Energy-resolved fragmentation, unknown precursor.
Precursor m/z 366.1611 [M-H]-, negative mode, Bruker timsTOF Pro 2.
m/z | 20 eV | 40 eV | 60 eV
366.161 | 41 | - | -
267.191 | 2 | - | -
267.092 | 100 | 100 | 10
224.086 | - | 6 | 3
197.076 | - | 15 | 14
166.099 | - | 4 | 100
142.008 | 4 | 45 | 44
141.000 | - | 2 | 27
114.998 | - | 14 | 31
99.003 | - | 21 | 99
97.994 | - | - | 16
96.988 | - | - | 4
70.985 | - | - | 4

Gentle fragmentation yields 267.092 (C11H15N4O2S-) as the main ion, while stronger fragmentation makes 166.099 (C8H12N3O-) the main ion.
Question: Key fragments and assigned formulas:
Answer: 267.092 C11H15N4O2S-; 197.076 C9H13N2OS-; 166.099 C8H12N3O-; 142.008 C4H4N3OS-; 99.003 C3H3N2S-; 97.994 C3H2N2S-
Question: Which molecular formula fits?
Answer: C16H25N5O3S
Question: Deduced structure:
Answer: CC(C)CNC(=O)N1CCCC(CC(=O)Nc2ncc(C(N)=O)s2)C1
